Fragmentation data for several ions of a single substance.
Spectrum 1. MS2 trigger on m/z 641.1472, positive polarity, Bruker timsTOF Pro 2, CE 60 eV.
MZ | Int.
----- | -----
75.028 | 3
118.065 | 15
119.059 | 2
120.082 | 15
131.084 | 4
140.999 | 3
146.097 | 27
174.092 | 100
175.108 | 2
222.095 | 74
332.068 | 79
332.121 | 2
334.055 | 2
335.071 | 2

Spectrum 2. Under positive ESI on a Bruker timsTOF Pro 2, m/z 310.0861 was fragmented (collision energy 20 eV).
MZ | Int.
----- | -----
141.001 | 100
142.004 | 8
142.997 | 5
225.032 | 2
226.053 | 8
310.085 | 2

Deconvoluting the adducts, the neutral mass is 309.0790 from 641.1472 as [2M+Na]+; 309.0788 from 310.0861 as [M+H]+.
{"formula": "C13H15N3O4S", "fragments": "from the [2M+Na]+ precursor, 332.068 C13H15N3NaO4S+; 140.999 C6H5O2S+", "smiles": "COc1csc(C(=O)N2CCOCC2c2nnc(C)o2)c1"}
